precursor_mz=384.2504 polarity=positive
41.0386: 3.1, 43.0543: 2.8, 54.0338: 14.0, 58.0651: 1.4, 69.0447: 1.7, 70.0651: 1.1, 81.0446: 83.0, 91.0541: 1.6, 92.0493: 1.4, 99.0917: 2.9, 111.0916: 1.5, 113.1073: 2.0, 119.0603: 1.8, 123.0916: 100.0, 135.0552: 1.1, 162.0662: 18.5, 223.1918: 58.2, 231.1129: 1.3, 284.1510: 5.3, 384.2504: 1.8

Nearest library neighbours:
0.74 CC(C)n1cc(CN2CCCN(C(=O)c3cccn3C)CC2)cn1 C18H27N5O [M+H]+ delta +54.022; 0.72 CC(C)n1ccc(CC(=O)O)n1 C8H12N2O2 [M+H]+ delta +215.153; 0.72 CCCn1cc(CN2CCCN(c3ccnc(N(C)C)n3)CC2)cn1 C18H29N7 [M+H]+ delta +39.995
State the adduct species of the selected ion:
[M+H]+
Enter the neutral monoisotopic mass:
383.2434
Formula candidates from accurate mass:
C20H29N7O (-0.6 ppm), C22H38ClNS (+4.6 ppm), C18H34N5O2P (-4.9 ppm); 18 CHNOPSFCl formulas within 5 ppm
Which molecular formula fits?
C20H29N7O
Assigned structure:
CCCn1cc(CN2CCCN(C(=O)Nc3ccc(C4CC4)nn3)CC2)cn1
Instrument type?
Orbitrap ID-X, MSn scans merged into one pseudo-MS2
Energy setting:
NCE 15/20/30/40/60 merged
